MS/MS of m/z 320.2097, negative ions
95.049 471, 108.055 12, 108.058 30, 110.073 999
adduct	[M-H]-
formula	C16H27N5O2
smiles	Cc1cc(NC(=O)NC2CCN(CC3CCOC3)CC2)n(C)n1
name	3-(1,3-dimethyl-1H-pyrazol-5-yl)-1-{1-[(oxolan-3-yl)methyl]piperidin-4-yl}urea
instrument	Bruker timsTOF Pro 2
collision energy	40 eV
ccs	194.8
